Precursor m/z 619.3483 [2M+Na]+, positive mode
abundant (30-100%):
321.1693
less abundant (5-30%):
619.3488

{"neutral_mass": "298.1794", "formula": "C17H22N4O", "fragments": "321.1693 C17H22N4NaO+", "instrument": "Bruker timsTOF Pro 2", "collision_energy": "20 eV", "ccs": "253.2"}
